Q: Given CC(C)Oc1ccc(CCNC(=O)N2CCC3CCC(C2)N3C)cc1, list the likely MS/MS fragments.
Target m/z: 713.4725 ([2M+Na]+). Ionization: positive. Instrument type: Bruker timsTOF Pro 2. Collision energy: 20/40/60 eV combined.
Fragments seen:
strong (>30%): 368.231 [C20H31N3NaO2+]
medium (5-30%): 163.121 [C8H16N2Na+] 228.099 [C12H15NNaO2+]
Collision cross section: 266.3
